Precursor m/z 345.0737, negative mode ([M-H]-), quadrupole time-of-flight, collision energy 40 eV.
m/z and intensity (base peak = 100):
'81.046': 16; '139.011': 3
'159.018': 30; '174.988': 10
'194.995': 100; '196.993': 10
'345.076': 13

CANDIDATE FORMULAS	C14H14ClF3N4O (+0.4 ppm), C12H13F3N6OS (-4.0 ppm), C12H18F3O6P (+4.8 ppm), C12H16FN4O5P (-9.4 ppm); 111 CHNOPSFCl formulas within 10 ppm
FORMULA	C14H14ClF3N4O
SMILES	Cn1nccc1C1OCCC1Nc1ncc(C(F)(F)F)cc1Cl
